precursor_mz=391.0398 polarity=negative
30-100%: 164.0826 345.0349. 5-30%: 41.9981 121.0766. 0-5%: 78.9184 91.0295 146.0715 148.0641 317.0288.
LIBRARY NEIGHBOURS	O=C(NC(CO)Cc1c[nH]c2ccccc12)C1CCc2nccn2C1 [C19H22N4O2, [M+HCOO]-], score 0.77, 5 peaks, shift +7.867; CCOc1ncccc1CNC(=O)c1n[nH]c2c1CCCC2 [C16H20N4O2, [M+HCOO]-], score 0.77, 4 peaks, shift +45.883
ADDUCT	[M+HCOO]-
FORMULA	C15H15BrN4O
FRAGMENTS	345.0349 C15H14BrN4O-, 164.0826 C8H10N3O-, 148.0641 C8H8N2O-, 121.0766 C7H9N2-, 41.9981 CNO-
GROUPS	amide, benzene ring, pyrazole, aryl bromide
SMILES	O=C(NN=Cc1ccc(Br)cc1)c1n[nH]c2c1CCCC2
INSTRUMENT	Orbitrap ID-X, MSn scans merged into one pseudo-MS2
COLLISION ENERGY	stepped or merged NCE 15/20/40/60
